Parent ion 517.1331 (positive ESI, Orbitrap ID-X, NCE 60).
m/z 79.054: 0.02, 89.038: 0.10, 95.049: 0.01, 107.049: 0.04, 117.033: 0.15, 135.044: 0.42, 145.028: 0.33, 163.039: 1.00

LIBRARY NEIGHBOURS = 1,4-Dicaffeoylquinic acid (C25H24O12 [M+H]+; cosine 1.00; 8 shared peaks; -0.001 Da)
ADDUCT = [M+H]+
FORMULA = C25H24O12
FRAGMENTS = 163.039 C9H7O3+, 145.028 C9H5O2+, 135.044 C8H7O2+
CLASS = Alcohols and polyols
NP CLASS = Shikimates and Phenylpropanoids; Phenylpropanoids (C6-C3)
SMILES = O=C(C=Cc1ccc(O)c(O)c1)OC1CC(O)(C(=O)O)CC(O)C1OC(=O)C=Cc1ccc(O)c(O)c1
MAIN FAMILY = Asteraceae
